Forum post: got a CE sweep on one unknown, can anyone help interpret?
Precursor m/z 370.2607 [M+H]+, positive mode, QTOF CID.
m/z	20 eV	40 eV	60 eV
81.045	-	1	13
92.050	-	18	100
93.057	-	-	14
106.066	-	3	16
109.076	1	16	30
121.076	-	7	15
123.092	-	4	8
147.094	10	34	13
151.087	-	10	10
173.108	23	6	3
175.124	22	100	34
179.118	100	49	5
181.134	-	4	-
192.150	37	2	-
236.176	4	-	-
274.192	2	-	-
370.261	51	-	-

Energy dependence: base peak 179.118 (C10H15N2O+) at low CE -> 92.050 (C6H6N+) at high CE.
Fragments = 192.150 C11H18N3+, 179.118 C10H15N2O+, 175.124 C11H15N2+, 173.108 C11H13N2+, 151.087 C8H11N2O+, 147.094 C9H11N2+, 121.076 C7H9N2+, 109.076 C6H9N2+
Formula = C21H31N5O
Smiles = c1nn(CC)cc1C1OCCCC1NC1CCN(Cc2ccncc2)CC1
